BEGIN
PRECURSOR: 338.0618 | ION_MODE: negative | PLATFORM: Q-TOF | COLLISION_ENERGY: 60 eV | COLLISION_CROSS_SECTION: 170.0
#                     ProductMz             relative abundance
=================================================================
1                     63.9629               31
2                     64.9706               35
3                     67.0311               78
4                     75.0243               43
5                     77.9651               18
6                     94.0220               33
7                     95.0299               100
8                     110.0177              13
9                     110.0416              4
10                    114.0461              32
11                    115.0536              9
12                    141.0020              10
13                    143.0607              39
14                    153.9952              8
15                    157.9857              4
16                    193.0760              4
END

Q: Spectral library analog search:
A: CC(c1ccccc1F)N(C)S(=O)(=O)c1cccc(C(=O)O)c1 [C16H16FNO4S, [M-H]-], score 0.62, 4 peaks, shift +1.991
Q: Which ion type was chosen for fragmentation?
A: [M-H]-
Q: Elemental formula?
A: C14H14FN3O4S
Q: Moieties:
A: carboxylic acid, sulfonamide, benzene ring, pyrrolidine, pyrazole, aryl fluoride
Q: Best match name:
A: 4-fluoro-3-{[3-(1H-pyrazol-1-yl)pyrrolidin-1-yl]sulfonyl}benzoic acid
Q: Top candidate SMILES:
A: O=C(O)c1ccc(F)c(S(=O)(=O)N2CCC(n3cccn3)C2)c1
